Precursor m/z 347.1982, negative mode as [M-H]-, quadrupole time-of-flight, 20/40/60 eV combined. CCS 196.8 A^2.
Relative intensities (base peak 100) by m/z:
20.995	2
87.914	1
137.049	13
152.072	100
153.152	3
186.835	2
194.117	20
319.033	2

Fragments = 194.117 C11H16NO2-; 153.152 C10H19N-; 152.072 C8H10NO2-; 137.049 C7H7NO2-
Formula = C19H28N2O4
Smiles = COc1cc(NC(=O)C2(CC(=O)NC(C)C)CCCC2)cc(OC)c1
